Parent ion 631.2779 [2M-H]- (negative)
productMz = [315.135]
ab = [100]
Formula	C17H20N2O4
Precursor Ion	C34H39N4O8-
Fragments	315.135 C17H19N2O4-
Instrument	Bruker timsTOF Pro 2
Collision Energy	20 eV
Ccs	250.1
